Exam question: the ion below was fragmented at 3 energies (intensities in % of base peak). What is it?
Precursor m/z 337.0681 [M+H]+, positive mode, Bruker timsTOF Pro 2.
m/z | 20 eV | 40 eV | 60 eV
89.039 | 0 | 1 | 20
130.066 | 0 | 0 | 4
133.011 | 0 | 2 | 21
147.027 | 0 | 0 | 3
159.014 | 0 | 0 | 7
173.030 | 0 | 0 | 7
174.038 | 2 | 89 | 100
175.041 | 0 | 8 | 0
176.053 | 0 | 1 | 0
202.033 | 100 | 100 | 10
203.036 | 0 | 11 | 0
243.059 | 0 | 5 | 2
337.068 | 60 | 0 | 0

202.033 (C11H8NOS+) rules the low-energy spectrum, and 174.038 (C10H8NS+) rules the high-energy one.
What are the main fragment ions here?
202.033 C11H8NOS+; 174.038 C10H8NS+; 89.039 C7H5+
Which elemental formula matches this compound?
C15H16N2O3S2
Structure, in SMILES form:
Cc1nc(-c2cccc(C(=O)NC3CCS(=O)(=O)C3)c2)cs1
